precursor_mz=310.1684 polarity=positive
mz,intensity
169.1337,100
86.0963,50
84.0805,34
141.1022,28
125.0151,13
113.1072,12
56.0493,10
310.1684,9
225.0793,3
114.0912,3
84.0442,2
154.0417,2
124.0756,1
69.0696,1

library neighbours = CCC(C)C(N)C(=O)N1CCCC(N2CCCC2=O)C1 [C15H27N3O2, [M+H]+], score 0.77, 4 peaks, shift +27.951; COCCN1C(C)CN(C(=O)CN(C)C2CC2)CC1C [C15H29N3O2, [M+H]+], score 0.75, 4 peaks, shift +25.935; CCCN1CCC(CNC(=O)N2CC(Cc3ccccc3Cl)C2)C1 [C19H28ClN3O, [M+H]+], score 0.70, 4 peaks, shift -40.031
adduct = [M+H]+
formula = C16H24ClN3O
precursor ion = C16H25ClN3O+
fragments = 225.0793 C11H14ClN2O+, 169.1337 C9H17N2O+, 141.1022 C7H13N2O+, 125.0151 C7H6Cl+, 113.1072 C6H13N2+, 86.0963 C5H12N+, 84.0805 C5H10N+, 56.0493 C3H6N+
smiles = NC(CCNCc1ccc(Cl)cc1)C(=O)N1CCCCC1
instrument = Orbitrap ID-X
collision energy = merged NCE 20/30/60
